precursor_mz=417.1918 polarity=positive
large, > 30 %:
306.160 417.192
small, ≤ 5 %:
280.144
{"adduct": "[M+H]+", "candidate_formulas": "C24H24N4O3 (-0.8 ppm), C10H26F5N8O2P (+2.1 ppm), C17H29N4O6P (+4.9 ppm); 64 CHNOPSFCl formulas within 5 ppm", "formula": "C24H24N4O3", "smiles": "CCN(C(=O)Cn1c(C(C)NC(=O)c2ccco2)nc2ccccc21)c1ccccc1", "instrument": "Orbitrap ID-X", "collision_energy": "NCE 20"}
